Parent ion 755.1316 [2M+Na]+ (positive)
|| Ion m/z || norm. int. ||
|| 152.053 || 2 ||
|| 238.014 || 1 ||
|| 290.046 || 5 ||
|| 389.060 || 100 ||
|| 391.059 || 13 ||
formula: C16H18N2O4S2
precursor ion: C32H36N4NaO8S4+
groups: sulfonamide, benzene ring, thiazole
smiles: Cc1cnc(C(NS(=O)(=O)c2cccc3c2OCCO3)C2CC2)s1
instrument: Bruker timsTOF Pro 2
collision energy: 40 eV
ccs: 261.3
